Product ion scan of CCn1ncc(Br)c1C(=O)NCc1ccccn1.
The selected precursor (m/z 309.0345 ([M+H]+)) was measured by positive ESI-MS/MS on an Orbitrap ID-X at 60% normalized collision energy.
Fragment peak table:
Dominant (>30%): [110.0600, 172.9346]
Intermediate (5-30%): [65.0385, 66.0100, 92.0495, 200.9659]
Minor (<5%): [116.9334]
